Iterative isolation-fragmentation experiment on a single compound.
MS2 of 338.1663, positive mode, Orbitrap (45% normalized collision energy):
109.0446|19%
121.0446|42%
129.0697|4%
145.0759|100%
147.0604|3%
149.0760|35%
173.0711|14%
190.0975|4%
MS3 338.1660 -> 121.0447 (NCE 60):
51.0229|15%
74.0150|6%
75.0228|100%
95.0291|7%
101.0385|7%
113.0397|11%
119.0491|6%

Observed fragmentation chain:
C20H21FN3O+ -(C12H15N3O)-> C8H6F+
{"adduct": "[M+H]+", "formula": "C20H20FN3O", "smiles": "Cc1cccn2c(CC(=O)NCC3(c4ccc(F)cc4)CC3)cnc12"}
